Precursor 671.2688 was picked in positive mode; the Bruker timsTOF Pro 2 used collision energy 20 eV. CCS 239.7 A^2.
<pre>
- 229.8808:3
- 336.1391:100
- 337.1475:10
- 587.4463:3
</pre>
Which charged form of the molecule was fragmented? [2M+H]+. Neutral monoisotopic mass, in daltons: 335.1304. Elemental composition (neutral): C16H21N3O3S.
